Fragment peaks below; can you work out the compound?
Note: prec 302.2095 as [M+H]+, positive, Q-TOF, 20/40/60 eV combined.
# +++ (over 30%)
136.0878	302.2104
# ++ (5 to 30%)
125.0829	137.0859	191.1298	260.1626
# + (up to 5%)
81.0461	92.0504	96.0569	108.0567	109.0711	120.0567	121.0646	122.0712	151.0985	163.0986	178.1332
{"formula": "C15H23N7", "smiles": "CNc1cc(N2CCCC(c3nncn3C(C)C)C2)ncn1"}
